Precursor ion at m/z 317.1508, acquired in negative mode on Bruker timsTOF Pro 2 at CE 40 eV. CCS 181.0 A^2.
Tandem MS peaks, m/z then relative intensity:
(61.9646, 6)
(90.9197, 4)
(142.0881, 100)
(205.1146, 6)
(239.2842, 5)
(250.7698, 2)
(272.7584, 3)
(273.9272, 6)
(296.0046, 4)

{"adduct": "[M-H]-", "neutral_mass": "318.1580", "fragments": "142.0881 C7H12NO2-", "formula": "C17H22N2O4", "smiles": "CC(=O)Nc1ccc(CC(=O)N2CC(C(=O)O)CCC2C)cc1"}
